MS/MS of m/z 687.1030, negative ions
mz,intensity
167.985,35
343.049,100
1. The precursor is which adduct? [2M-H]-
2. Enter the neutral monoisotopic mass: 344.0555
3. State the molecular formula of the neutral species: C13H11F3N4O2S
4. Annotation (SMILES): c1(NC(=O)NC2CCc3c(O)cccc32)nnc(C(F)(F)F)s1
5. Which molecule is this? 3-(4-hydroxy-2,3-dihydro-1H-inden-1-yl)-1-[5-(trifluoromethyl)-1,3,4-thiadiazol-2-yl]urea
6. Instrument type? Bruker timsTOF Pro 2
7. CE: 20/40/60 eV combined
8. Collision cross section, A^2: 244.3
